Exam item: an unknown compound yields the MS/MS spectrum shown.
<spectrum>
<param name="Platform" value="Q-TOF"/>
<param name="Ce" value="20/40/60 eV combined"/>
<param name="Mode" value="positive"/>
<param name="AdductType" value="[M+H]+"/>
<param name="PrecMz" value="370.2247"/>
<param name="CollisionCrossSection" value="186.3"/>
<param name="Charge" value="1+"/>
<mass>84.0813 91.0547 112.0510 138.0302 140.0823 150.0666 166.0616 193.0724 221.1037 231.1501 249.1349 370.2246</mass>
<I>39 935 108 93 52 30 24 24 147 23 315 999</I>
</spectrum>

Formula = C20H27N5O2
Smiles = CCOc1cc(NC2CCN(C(=O)N(C)Cc3ccccc3)CC2)ncn1
